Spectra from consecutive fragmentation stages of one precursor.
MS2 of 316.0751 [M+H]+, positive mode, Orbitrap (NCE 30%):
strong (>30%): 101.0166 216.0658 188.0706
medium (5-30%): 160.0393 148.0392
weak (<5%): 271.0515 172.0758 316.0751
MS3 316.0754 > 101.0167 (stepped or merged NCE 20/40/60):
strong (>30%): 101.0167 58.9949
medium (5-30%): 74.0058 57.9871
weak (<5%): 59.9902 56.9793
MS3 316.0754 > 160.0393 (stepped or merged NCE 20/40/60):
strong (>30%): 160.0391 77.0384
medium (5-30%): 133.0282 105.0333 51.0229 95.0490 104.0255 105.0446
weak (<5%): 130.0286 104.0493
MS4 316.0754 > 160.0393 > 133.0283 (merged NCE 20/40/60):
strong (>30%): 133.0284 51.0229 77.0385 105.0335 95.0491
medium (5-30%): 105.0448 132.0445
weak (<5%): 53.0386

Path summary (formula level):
C15H14N3O3S+ -(C12H9NO3)-> C3H5N2S+
C15H14N3O3S+ -(C6H8N2OS)-> C9H6NO2+ -(CHN)-> C8H5O2+
Q: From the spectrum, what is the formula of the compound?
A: C15H13N3O3S
Q: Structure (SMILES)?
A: O=C(CCCN1C(=O)c2ccccc2C1=O)Nc1nccs1
